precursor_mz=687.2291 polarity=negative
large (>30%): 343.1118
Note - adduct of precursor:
[2M-H]-
From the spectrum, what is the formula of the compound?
C18H20N2O3S
Instrument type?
Bruker timsTOF Pro 2
Collision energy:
20 eV
Collision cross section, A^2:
257.0
